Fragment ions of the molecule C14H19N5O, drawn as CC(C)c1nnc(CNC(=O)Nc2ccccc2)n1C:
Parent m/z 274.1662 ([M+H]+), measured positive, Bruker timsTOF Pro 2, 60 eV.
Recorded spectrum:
high, over 30% | 77.0384 [C6H5+]; 84.0807; 94.0655 [C6H8N+]; 110.0716 [C5H8N3+]; 111.0792; 126.1030 [C6H12N3+]; 138.1030 [C7H12N3+]
mid, 5 to 30% | 122.0714 [C6H8N3+]
CCS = 168.7
